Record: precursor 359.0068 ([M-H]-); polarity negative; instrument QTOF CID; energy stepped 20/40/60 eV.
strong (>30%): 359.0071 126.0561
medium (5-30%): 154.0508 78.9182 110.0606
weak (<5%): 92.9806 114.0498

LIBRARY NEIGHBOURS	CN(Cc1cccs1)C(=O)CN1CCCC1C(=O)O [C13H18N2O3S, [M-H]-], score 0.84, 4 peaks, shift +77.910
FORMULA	C13H17BrN2O3S
FRAGMENTS	154.0508 C7H8NO3-; 126.0561 C6H8NO2-; 110.0606 C6H8NO-; 78.9182 Br-
DIAGNOSTIC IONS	78.9182 = bromide
SMILES	OC(=O)C1CCCN1CC(=O)N(C)Cc1cc(Br)cs1
